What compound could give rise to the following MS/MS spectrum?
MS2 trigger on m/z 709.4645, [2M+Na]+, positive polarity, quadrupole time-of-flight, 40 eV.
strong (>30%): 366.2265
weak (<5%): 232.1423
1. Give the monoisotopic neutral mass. 343.2372
2. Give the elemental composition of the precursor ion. C38H58N10NaO2+
3. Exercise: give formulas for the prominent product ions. 366.2265 C19H29N5NaO+; 232.1423 C11H19N3NaO+
4. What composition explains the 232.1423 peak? C11H19N3NaO+
5. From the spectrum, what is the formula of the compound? C19H29N5O
6. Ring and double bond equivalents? 8
7. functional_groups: amide, pyrazole
8. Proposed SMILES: CC(C)c1cc(C(=O)NC2CCCc3c2cnn3C)nn1C(C)(C)C
